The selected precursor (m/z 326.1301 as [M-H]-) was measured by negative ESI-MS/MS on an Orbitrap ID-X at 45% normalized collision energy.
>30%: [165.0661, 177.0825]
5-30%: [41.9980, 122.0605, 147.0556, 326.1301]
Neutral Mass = 327.1383
Precursor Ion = C18H17FN3O2-
Fragments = 177.0825 C10H10FN2-, 165.0661 C8H9N2O2-, 147.0556 C8H7N2O-
Diagnostic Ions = 41.9980 = cyanate
Formula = C18H18FN3O2
Rdbe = 11
Groups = amide, benzene ring, pyridine, indole, aryl fluoride
Smiles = Cc1cc(C)c(C(=O)NCCc2c[nH]c3ccc(F)cc23)c(=O)[nH]1
